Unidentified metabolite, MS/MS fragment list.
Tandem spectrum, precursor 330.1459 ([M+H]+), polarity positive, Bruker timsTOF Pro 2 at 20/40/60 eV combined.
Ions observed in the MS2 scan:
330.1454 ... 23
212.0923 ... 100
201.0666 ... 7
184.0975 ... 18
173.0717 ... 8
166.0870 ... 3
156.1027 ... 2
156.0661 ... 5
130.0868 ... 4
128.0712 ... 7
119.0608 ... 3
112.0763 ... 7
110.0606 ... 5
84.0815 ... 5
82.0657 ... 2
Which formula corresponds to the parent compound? C17H19N3O4
Top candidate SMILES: O=C(O)C1CCN(C(=O)CCc2nc(-c3ccccc3)no2)CC1
